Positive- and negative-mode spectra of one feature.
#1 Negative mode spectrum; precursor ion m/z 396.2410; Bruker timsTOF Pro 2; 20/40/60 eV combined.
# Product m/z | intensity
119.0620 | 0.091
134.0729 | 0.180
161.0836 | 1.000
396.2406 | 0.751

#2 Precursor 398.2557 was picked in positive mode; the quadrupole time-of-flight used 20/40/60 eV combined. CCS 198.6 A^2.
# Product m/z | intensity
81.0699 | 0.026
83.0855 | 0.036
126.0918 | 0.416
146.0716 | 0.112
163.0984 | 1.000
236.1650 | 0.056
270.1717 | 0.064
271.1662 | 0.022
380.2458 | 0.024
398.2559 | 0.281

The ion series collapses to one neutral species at 397.2483 from 396.2410 as [M-H]-; 397.2484 from 398.2557 as [M+H]+.
Empirical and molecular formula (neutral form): C22H31N5O2
What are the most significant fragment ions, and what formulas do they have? from the [M+H]+ precursor, 270.1717 C15H20N5+; 236.1650 C14H22NO2+; 163.0984 C8H11N4+; 146.0716 C8H8N3+; 126.0918 C7H12NO+
Structural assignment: Cc1[nH]c2ncnc(NC(=O)C3CCC(NC(=O)CC4CCCC4)CC3)c2c1C
